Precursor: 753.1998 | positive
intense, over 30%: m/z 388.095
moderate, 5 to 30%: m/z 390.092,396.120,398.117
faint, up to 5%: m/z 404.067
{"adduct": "[2M+Na]+", "formula": "C16H19N3O5S", "instrument": "Bruker timsTOF Pro 2", "collision_energy": "40 eV", "ccs": "259.3"}
